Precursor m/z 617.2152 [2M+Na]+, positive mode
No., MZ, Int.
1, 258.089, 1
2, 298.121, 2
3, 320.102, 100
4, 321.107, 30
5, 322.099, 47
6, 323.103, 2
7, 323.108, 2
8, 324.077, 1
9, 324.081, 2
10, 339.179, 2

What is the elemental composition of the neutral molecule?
C15H20ClNO3
Formula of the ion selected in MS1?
C30H40Cl2N2NaO6+
Major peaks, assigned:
320.102 C15H20ClNNaO3+
MS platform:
Bruker timsTOF Pro 2
Energy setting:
40 eV
Collision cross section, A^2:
237.1
